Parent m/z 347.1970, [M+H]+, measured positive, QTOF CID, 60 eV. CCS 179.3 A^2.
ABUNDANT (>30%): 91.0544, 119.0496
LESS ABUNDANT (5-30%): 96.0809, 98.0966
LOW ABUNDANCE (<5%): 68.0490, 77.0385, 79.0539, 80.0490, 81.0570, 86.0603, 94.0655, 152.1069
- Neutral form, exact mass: 346.1893
- What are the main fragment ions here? 119.0496 C8H7O+, 96.0809 C6H10N+, 91.0544 C7H7+
- formula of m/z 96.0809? C6H10N+
- What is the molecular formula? C19H26N2O4
- Functional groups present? amide, alcohol, tertiary amine, benzene ring, piperidine, morpholine
- Structure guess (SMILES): O=C(C1COc2ccccc21)N1CCC(O)(CN2CCOCC2)CC1
- Which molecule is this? 1-(2,3-dihydro-1-benzofuran-3-carbonyl)-4-[(morpholin-4-yl)methyl]piperidin-4-ol
